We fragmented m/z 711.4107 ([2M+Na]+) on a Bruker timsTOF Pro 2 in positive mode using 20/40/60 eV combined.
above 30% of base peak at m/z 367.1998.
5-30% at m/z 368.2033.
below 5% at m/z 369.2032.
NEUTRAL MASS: 344.2100
FORMULA: C20H28N2O3
FRAGMENTS: 367.1998 C20H28N2NaO3+
